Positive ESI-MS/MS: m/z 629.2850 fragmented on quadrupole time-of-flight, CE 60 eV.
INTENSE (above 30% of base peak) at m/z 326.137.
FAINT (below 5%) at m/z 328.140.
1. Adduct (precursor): [2M+Na]+
2. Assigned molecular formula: C17H21NO4
